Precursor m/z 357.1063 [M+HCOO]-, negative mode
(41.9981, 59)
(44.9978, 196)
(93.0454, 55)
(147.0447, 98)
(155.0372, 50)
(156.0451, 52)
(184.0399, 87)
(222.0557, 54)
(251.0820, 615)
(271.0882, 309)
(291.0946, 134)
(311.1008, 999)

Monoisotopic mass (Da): 312.1086
Provide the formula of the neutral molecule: C15H15F3N2O2
Formula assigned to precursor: C16H16F3N2O4-
Best-matching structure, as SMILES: N#CCCCNC(=O)C1Cc2ccccc2OC1C(F)(F)F
MS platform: Orbitrap ID-X
Collision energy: NCE 15/20/60 merged
